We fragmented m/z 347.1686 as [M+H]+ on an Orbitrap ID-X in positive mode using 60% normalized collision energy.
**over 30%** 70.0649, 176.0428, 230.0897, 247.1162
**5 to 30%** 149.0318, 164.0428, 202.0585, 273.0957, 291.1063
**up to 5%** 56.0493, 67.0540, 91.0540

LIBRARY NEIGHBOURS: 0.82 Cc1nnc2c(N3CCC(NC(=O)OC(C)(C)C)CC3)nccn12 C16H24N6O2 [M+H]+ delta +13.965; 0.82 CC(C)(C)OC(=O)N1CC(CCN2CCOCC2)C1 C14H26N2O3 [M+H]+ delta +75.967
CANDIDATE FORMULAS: C15H21F3N4O2 (-1.0 ppm), C16H25F2N2O2P (-2.4 ppm), C8H21F3N10S (-3.0 ppm); 28 CHNOPSFCl formulas within 5 ppm
FORMULA: C15H21F3N4O2
FRAGMENTS: 247.1162 C10H14F3N4+, 176.0428 C6H5F3N3+, 70.0649 C4H8N+
SMILES: CC(C)(C)OC(=O)NC1CCN(c2cc(C(F)(F)F)ncn2)CC1
